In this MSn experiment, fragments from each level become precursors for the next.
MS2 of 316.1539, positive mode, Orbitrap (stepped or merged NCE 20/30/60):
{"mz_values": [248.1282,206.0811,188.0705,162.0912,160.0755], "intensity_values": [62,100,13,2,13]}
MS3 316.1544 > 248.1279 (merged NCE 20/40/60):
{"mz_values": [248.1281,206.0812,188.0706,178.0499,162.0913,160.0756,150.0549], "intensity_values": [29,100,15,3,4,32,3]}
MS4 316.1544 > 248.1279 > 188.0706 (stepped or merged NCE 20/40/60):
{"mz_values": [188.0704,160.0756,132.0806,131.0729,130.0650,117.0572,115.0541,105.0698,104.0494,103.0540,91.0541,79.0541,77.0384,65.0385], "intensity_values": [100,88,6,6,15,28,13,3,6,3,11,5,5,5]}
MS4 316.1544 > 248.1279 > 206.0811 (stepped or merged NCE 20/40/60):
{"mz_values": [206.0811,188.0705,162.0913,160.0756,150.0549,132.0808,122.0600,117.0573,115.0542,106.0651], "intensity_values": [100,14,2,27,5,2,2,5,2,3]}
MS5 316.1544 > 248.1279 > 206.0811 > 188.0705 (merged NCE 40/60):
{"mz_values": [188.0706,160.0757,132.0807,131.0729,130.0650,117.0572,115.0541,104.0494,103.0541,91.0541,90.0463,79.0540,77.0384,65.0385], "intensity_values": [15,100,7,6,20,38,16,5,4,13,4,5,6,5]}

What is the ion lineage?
C18H22NO4+ -(C4H4O)-> C14H18NO3+ -(C3H8O)-> C11H10NO2+
C18H22NO4+ -(C4H4O)-> C14H18NO3+ -(C3H6)-> C11H12NO3+ -(H2O)-> C11H10NO2+
{"adduct": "[M+H]+", "formula": "C18H21NO4", "smiles": "CC1=C(C(=O)OC(C)C)C(c2ccco2)C2=C(CCCC2=O)N1", "name": "propan-2-yl 4-(furan-2-yl)-2-methyl-5-oxo-1,4,5,6,7,8-hexahydroquinoline-3-carboxylate"}
